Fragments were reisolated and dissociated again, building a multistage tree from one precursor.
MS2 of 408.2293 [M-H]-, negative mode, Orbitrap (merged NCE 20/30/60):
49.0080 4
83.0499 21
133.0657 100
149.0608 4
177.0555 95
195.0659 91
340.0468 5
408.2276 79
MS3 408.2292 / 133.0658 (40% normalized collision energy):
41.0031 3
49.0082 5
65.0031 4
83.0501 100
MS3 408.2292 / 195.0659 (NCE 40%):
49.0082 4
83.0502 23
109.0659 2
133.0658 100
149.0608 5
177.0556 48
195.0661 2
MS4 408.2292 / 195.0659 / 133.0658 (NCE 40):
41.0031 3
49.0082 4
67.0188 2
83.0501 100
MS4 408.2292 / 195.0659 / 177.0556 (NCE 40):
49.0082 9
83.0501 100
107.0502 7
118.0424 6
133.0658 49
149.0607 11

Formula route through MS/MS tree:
C24H30N3O3-, minus C15H21N3O2 gives C9H9O-
{"formula": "C24H31N3O3", "smiles": "CC(C)c1cc(C(=O)N2Cc3ccc(CN4CCN(C)CC4)cc3C2)c(O)cc1O", "name": "Onalespib"}
